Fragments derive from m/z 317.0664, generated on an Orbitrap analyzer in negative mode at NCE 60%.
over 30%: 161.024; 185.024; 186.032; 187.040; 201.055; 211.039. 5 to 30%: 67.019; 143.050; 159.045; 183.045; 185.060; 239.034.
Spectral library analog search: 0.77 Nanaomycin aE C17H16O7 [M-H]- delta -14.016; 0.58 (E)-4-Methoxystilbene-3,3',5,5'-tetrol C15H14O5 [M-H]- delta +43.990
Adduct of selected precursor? [M-H]-
What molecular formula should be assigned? C16H14O7
What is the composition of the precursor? C16H13O7-
Top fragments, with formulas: 211.039 C13H7O3-, 201.055 C12H9O3-, 187.040 C11H7O3-, 186.032 C11H6O3-, 185.024 C11H5O3-, 161.024 C9H5O3-, 159.045 C10H7O2-, 143.050 C10H7O-
Natural-product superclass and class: Polyketides > Naphthalenes
Common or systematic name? Nanaomycin E
Translate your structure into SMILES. CC1OC(CC(=O)O)CC23OC12C(=O)c1c(O)cccc1C3=O
Which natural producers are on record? Streptomyces rosa, Streptomyces hebeiensis
